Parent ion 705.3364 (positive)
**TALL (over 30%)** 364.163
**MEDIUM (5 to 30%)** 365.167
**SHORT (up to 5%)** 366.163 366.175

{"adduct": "[2M+Na]+", "formula": "C19H23N3O3", "instrument": "Bruker timsTOF Pro 2", "collision_energy": "20 eV", "ccs": "264.8"}
